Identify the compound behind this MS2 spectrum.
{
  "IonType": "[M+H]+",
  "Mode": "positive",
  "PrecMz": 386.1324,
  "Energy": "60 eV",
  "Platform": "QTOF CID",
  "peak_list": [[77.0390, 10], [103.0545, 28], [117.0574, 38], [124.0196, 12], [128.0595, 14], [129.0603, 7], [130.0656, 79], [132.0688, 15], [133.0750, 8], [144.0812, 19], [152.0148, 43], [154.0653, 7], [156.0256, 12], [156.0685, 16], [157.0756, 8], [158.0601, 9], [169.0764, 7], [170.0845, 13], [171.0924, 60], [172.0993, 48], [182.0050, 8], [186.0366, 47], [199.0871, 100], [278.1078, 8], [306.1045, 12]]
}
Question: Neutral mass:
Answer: 385.1238
Question: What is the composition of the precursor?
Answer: C20H18F2N3O3+
Question: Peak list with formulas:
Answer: 199.0871 C12H11N2O+, 186.0366 C8H6F2NO2+, 172.0993 C11H12N2+
Question: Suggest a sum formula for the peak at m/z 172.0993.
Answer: C11H12N2+
Question: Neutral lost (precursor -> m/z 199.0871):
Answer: C8H7F2NO2
Question: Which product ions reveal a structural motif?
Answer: 77.0390 = phenyl
Question: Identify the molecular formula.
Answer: C20H17F2N3O3
Question: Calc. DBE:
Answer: 13
Question: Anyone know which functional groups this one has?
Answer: ester, amide, methoxy, benzene ring, pyrazole, aryl fluoride
Question: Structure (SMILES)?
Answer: n1(-c2ccc(C(=O)Nc3cc(C(=O)OC)c(F)cc3F)cc2)nc(C)cc1C
